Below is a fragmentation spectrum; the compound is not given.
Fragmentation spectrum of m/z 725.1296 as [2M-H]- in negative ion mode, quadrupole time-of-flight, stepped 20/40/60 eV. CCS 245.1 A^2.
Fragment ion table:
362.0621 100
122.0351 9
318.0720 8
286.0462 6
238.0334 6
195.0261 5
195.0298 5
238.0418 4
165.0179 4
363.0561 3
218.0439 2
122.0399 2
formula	C16H14FN3O4S
smiles	COCc1c(C(=O)Nc2ccn(CC(=O)O)n2)sc2cccc(F)c12
